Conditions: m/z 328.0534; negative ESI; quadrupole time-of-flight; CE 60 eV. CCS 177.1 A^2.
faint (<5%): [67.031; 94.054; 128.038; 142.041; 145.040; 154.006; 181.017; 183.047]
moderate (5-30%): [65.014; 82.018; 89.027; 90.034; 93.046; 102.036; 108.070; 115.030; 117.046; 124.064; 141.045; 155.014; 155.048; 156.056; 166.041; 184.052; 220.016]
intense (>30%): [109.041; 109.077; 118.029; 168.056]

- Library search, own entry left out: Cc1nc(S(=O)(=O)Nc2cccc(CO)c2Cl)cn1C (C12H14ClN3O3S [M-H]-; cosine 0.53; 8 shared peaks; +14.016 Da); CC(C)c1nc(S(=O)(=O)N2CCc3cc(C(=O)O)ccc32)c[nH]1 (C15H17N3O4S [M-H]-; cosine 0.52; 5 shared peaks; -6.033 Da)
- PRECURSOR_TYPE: [M-H]-
- Which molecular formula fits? C13H16ClN3O3S
- What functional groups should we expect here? alcohol, aniline nitrogen, sulfonamide, benzene ring, imidazole, aryl chloride
- Proposed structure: CC(C)n1cnc(S(=O)(=O)Nc2cccc(CO)c2Cl)c1
